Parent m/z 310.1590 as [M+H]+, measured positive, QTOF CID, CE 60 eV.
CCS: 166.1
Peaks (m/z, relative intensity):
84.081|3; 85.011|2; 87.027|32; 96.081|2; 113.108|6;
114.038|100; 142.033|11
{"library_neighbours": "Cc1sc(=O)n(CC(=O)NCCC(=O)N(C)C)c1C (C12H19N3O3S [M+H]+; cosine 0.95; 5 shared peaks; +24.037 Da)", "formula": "C15H23N3O2S", "smiles": "Cc1sc(=O)n(CC(=O)N2CCC(N3CCCC3)C2)c1C"}
